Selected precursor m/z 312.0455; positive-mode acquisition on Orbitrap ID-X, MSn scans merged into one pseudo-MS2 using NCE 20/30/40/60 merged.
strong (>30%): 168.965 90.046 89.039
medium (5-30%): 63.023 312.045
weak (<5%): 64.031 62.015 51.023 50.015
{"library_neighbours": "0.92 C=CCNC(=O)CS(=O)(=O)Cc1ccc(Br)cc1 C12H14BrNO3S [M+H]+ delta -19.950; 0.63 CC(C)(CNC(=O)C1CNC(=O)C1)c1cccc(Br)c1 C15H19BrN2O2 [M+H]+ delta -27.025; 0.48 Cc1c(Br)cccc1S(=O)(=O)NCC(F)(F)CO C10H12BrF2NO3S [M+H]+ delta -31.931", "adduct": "[M+H]+", "formula": "C11H14BrN5O", "precursor_ion": "C11H15BrN5O+", "fragments": "168.965 C7H6Br+, 90.046 C7H6+, 89.039 C7H5+", "groups": "alcohol, secondary amine, benzene ring, aryl bromide", "smiles": "Cn1nnc(C(O)CNCc2ccc(Br)cc2)n1"}
